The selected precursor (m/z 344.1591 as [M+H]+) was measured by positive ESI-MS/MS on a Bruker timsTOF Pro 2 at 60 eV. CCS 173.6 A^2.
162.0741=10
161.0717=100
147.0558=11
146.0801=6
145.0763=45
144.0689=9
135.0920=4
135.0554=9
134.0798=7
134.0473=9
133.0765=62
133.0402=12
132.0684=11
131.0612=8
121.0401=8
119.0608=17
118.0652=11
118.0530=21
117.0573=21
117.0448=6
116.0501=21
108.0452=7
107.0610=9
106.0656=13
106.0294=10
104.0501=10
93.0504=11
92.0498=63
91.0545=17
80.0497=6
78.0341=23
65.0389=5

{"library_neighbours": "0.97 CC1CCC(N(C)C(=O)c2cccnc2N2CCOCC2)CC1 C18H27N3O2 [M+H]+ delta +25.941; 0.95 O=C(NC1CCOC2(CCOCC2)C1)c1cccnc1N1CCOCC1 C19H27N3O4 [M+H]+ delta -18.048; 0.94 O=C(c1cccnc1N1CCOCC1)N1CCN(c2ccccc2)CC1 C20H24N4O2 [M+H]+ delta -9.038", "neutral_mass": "343.1508", "formula": "C16H20F3N3O2", "fragments": "145.0763 C9H9N2+; 133.0765 C8H9N2+; 133.0402 C7H5N2O+; 119.0608 C7H7N2+; 118.0530 C7H6N2+; 117.0573 C8H7N+; 92.0498 C6H6N+; 78.0341 C5H4N+", "smiles": "C1COCCN1c1ncccc1C(=O)N1CCCC(C(F)(F)F)C1"}
